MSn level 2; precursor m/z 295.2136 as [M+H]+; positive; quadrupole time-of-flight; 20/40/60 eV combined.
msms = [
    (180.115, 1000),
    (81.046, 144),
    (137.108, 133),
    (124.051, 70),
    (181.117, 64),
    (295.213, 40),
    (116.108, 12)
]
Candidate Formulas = C8H26N10S (+0.2 ppm), C15H26N4O2 (+2.5 ppm), C14H30O6 (+7.1 ppm), C8H23FN10O (+7.8 ppm), C12H30N4O2S (-8.9 ppm); 10 CHNOPSFCl formulas within 10 ppm
Formula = C15H26N4O2
Smiles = CCC1COCCN1C(=O)NCc1nccn1CC(C)C
